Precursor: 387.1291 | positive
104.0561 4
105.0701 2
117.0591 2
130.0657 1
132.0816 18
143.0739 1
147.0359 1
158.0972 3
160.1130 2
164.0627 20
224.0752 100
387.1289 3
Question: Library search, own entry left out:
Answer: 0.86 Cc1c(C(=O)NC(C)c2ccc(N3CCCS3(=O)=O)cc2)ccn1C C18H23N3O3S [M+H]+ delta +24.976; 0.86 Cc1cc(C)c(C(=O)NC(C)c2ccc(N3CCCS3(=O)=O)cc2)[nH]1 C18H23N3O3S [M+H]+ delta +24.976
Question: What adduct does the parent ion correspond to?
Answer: [M+H]+
Question: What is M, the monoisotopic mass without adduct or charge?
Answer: 386.1213
Question: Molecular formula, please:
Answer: C19H19FN4O2S
Question: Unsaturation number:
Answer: 12
Question: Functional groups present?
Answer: aniline nitrogen; sulfonamide; benzene ring; pyrimidine; aryl fluoride
Question: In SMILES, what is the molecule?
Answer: C1CCS(=O)(=O)N1c1ccc(C(C)Nc2ncnc3c(F)cccc23)cc1
Question: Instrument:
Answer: Bruker timsTOF Pro 2
Question: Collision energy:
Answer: stepped 20/40/60 eV
Question: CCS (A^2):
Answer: 190.2
